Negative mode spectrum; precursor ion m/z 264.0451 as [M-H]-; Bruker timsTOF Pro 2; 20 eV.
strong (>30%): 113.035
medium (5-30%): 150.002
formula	C11H11N3O3S
fragments	150.002 C7H4NOS-; 113.035 C4H5N2O2-
groups	amide, furan, thiazole
smiles	c1(C(=O)NCC(=O)NC)cnc(-c2ccco2)s1
name	2-{[2-(furan-2-yl)-1,3-thiazol-5-yl]formamido}-N-methylacetamide
